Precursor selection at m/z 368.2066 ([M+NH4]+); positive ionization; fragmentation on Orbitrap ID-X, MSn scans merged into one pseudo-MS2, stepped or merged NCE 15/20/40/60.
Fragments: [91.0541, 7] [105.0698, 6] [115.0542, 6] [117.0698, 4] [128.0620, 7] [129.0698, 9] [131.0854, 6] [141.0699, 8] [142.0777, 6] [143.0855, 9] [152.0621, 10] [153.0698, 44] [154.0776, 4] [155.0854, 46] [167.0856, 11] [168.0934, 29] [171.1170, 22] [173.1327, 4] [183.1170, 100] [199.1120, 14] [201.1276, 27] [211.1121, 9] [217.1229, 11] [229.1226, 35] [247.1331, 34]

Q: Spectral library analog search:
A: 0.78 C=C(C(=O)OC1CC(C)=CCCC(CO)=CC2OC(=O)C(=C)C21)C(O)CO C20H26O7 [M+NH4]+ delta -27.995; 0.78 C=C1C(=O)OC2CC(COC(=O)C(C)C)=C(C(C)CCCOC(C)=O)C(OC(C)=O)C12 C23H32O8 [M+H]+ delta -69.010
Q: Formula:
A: C19H26O6
Q: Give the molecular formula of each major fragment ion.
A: 247.1331 C15H19O3+; 229.1226 C15H17O2+; 201.1276 C14H17O+; 199.1120 C14H15O+; 183.1170 C14H15+
Q: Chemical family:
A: Lipids and lipid-like molecules > Prenol lipids > Terpene lactones
Q: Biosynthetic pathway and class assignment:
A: Terpenoids / Sesquiterpenoids
Q: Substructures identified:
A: ester; lactone; alcohol
Q: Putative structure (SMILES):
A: C=C(C)C(=O)OC1CC(CO)CCCC(CO)=CC2OC(=O)C(=C)C21
Q: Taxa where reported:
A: Sigesbeckia orientalis, Parkinsonia aculeata
